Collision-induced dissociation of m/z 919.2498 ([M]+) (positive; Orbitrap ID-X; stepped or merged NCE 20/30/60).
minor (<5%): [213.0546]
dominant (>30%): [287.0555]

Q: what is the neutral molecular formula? C42H47O23+. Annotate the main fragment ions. 287.0555 C15H11O6+. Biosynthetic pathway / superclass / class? Shikimates and Phenylpropanoids / Flavonoids. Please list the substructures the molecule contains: ester; phenol; alcohol; methoxy; glycoside; benzene ring. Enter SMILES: COc1cc(C=CC(=O)OCC2OC(OCC3OC(Oc4cc5c(O)cc(O)cc5[o+]c4-c4ccc(O)c(O)c4)C(OC4OCC(O)C(O)C4O)C(O)C3O)C(O)C(O)C2O)ccc1O. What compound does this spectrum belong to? Cyanidin 3-xylosyl(feruloylglucosyl)galactoside. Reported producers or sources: Daucus carota.
